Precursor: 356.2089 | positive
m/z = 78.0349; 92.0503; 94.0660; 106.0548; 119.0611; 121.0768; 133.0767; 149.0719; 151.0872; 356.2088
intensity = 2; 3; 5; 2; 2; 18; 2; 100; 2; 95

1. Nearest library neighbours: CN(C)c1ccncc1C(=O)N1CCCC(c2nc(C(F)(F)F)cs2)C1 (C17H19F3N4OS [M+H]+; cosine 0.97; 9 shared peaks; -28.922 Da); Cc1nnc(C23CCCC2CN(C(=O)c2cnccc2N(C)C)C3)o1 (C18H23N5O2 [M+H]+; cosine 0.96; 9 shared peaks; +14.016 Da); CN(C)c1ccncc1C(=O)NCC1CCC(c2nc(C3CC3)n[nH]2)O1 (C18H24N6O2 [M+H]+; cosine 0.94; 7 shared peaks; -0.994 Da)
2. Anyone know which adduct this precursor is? [M+H]+
3. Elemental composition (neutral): C19H25N5O2
4. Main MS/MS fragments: 149.0719 C8H9N2O+; 121.0768 C7H9N2+; 92.0503 C6H6N+
5. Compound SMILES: CCc1nnc(C23CCCC2CN(C(=O)c2cnccc2N(C)C)C3)o1
6. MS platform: Bruker timsTOF Pro 2
7. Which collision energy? stepped 20/40/60 eV
8. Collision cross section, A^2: 187.7
